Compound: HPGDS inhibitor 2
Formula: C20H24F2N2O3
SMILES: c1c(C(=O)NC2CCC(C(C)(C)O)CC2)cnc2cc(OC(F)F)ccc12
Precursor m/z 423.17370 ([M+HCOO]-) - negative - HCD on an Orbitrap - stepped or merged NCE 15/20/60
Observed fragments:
strong (>30%): 377.16675 [C20H23F2N2O3-]
medium (5-30%): 44.99775 144.04517 [C9H6NO-] 194.04167 41.99815 [CNO-]
weak (<5%): 174.03561 [C10H5FNO-]
